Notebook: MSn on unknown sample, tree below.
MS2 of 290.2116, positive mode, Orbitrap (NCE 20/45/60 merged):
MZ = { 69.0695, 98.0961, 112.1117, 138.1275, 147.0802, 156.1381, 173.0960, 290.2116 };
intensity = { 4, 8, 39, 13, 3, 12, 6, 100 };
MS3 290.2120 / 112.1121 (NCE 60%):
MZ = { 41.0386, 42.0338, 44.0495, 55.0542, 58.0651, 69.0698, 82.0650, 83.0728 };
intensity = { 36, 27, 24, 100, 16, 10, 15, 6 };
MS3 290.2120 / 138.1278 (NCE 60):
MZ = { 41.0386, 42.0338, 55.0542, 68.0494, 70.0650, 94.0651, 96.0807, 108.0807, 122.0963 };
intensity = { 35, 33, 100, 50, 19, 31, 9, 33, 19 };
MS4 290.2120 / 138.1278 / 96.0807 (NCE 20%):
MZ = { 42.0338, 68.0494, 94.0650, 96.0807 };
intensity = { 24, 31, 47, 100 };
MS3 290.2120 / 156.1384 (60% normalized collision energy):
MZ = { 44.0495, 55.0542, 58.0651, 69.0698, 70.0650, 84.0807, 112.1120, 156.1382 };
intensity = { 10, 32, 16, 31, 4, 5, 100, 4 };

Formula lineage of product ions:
C18H28NO2+, minus C11H14O2 gives C7H14N+
C18H28NO2+, minus C9H12O2 gives C9H16N+, minus C3H6 gives C6H10N+
C18H28NO2+, minus C9H10O gives C9H18NO+
ADDUCT	[M+H]+
FORMULA	C18H27NO2
SMILES	C1CCc2cc(OCC(O)CN3CCCC(C)C3)ccc21
